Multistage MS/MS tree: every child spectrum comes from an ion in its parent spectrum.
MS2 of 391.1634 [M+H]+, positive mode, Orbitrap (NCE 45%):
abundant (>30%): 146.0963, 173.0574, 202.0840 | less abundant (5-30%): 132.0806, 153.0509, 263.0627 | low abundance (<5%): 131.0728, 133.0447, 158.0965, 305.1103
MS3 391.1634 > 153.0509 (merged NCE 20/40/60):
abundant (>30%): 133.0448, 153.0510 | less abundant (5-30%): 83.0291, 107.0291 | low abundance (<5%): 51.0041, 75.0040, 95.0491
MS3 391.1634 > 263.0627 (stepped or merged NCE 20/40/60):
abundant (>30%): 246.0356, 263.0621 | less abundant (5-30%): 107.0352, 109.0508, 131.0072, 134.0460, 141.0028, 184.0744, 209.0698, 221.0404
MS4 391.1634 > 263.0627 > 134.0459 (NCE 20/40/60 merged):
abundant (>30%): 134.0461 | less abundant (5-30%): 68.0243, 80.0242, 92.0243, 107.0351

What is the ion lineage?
C21H22F3N2O2+ -(C12H15FN2O2)-> C9H7F2+
C21H22F3N2O2+ -(C8H13F)-> C13H9F2N2O2+
Neutral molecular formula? C21H21F3N2O2
Q: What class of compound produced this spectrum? Benzoxazines
Deduced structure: O=C1Nc2ccccc2C2(CCN(CCc3ccc(C(F)(F)F)cc3)CC2)O1
